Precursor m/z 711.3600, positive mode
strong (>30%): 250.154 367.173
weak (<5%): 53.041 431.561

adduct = [2M+Na]+
formula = C18H24N4O3
fragments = 250.154 C13H20N3O2+
smiles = c1nn(C(C)C)cc1C(=O)N1CC(OC)CC1COc1cccnc1
instrument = Bruker timsTOF Pro 2
collision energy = 60 eV
ccs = 261.9
